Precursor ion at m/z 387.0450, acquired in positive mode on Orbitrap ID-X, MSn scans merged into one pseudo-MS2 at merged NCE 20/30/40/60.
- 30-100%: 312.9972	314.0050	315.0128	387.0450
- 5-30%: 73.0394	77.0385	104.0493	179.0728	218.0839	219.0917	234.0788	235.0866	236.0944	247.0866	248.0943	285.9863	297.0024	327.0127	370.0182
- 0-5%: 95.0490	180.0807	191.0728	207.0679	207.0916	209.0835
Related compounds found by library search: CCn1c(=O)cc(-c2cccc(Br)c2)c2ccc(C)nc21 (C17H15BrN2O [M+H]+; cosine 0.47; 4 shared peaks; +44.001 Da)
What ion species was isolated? [M+H]+
Which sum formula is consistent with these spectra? C17H15BrN4O2
Peak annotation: 315.0128 C15H12BrN2O+, 314.0050 C15H11BrN2O+, 312.9972 C15H10BrN2O+, 297.0024 C15H10BrN2+, 248.0943 C16H12N2O+
What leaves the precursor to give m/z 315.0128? C2H4N2O
Which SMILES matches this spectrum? NNC(=O)COc1ccc(Br)cc1-c1ccnn1-c1ccccc1
